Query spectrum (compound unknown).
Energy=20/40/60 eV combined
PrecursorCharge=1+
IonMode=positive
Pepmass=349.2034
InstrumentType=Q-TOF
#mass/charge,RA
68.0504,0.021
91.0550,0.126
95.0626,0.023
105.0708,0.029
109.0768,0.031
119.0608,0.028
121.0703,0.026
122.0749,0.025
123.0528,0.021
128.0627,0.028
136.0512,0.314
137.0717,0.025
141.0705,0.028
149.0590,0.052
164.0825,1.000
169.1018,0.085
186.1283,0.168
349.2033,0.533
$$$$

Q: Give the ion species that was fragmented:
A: [M+H]+
Q: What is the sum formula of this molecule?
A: C21H24N4O
Q: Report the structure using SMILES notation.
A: Cn1cc(NC(=O)N2C3C=C(c4ccccc4)CC2CC3)c(C2CC2)n1
